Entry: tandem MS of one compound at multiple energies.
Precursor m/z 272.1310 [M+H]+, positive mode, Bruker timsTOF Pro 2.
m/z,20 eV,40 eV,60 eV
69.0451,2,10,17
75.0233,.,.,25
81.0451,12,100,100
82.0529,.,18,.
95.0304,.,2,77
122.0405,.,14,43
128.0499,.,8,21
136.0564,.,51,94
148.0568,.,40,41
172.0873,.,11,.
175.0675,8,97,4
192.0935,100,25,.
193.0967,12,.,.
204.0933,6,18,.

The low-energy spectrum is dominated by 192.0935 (C10H11FN3+), the high-energy spectrum by 81.0451 (C4H5N2+).
FRAGMENTS: 204.0933 C11H11FN3+, 192.0935 C10H11FN3+, 175.0675 C10H8FN2+, 172.0873 C10H10N3+, 95.0304 C6H4F+, 82.0529 C4H6N2+, 81.0451 C4H5N2+, 75.0233 C6H3+
FORMULA: C14H14FN5
SMILES: Cc1c(NCc2ncc[nH]2)cnn1-c1ccccc1F
NAME: 1-(2-fluorophenyl)-N-[(1H-imidazol-2-yl)methyl]-5-methyl-1H-pyrazol-4-amine
